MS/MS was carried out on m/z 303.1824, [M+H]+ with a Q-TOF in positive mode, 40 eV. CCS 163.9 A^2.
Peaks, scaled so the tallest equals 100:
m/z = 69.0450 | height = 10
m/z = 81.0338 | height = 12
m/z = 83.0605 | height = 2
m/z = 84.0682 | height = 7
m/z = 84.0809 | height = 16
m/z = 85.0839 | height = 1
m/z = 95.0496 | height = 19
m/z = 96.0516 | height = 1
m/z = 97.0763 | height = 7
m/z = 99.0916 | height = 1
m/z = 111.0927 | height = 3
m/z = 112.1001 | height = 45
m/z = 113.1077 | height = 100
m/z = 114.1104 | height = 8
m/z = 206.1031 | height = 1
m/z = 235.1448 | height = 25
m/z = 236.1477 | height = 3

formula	C16H22N4O2
smiles	CCN1CCN(C(=O)CCc2ccoc2)CC1c1ncc[nH]1
name	1-[4-ethyl-3-(1H-imidazol-2-yl)piperazin-1-yl]-3-(furan-3-yl)propan-1-one
